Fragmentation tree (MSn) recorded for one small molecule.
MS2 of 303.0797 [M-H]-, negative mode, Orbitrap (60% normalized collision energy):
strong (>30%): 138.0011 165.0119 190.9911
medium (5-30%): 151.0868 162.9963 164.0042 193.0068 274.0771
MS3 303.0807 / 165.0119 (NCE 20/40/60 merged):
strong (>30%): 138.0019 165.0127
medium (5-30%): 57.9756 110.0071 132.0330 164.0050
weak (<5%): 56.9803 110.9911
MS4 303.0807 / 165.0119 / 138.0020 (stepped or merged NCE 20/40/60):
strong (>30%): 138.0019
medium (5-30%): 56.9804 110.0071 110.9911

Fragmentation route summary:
C15H15N2O3S-, minus C8H10O2 gives C7H5N2OS-, minus CHN gives C6H4NOS-
Provide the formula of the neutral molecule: C15H16N2O3S
Report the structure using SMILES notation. O=C(Nc1nc2cc3c(cc2s1)OCO3)C1CCCCC1
